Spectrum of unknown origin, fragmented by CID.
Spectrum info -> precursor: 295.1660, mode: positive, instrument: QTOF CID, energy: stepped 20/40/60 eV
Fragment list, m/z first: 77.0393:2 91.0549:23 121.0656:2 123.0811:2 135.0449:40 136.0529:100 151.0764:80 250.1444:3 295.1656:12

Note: [M+H]+ assumed; M = 295.1660 - 1.0073 = 294.1587 Da.
Mass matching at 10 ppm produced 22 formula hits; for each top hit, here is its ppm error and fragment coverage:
C15H22N2O4 +2.6 ppm, 99%
C13H19FN6O -5.8 ppm, 12%
C9H23N6O3P +6.1 ppm, 42%
C8H19FN8O3 +7.8 ppm, 74%
C10H20F2N6O2 -9.7 ppm, 40%
Best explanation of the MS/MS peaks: C15H22N2O4 (+2.6 ppm, RDBE 6).
Explained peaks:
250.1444 C14H20NO3+, loss of formamide (or NH3 + CO) (CH3NO)
151.0764 C9H11O2+, loss of C6H12N2O2
136.0529 C8H8O2+, loss of C7H15N2O2
135.0449 C8H7O2+, loss of C7H16N2O2
91.0549 C7H7+, loss of C8H16N2O4; benzyl/tropylium
Annotation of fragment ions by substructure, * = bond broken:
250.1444 *C1C(C)OCCN1Cc1cccc(OC)c1OC
151.0764 *Cc1cccc(OC)c1OC
136.0529 *c1cccc(OC)c1OC
135.0449 *c1cccc(OC)c1OC
Confirmed: COc1cccc(CN2CCOC(C)C2C(N)=O)c1OC (C15H22N2O4).
